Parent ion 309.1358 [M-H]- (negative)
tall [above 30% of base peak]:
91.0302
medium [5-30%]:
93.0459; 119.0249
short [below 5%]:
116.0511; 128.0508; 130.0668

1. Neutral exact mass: 310.1430
2. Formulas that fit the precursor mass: C17H18N4O2 (+0.3 ppm), C14H22ClF3N2 (+2.3 ppm), C9H22N6O4S (+2.4 ppm), C16H23ClN2O2 (-5.6 ppm); 32 CHNOPSFCl formulas within 10 ppm
3. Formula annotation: C17H18N4O2
4. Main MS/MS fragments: 119.0249 C6H3N2O-; 116.0511 C8H6N-; 93.0459 C5H5N2-; 91.0302 C5H3N2-
5. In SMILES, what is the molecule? CNC(=O)c1cccc(NC(=O)N2CCc3ccccc3C2)n1
6. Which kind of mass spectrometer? Bruker timsTOF Pro 2
7. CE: 60 eV
8. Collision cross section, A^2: 181.6
